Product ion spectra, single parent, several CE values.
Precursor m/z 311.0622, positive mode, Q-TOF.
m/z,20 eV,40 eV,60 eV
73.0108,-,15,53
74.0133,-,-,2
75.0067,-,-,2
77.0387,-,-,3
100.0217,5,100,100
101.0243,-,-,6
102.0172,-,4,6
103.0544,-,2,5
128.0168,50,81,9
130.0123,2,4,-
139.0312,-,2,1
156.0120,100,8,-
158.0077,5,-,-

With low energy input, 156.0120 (C6H6NO2S+) is the prominent product ion; with high energy input, 100.0217 (C4H6NS+) is.
{"adduct": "[M+H]+", "fragments": "156.0120 C6H6NO2S+, 128.0168 C5H6NOS+, 100.0217 C4H6NS+", "formula": "C14H15ClN2O2S", "smiles": "Cc1csc(=O)n1CC(=O)NCCc1cccc(Cl)c1"}
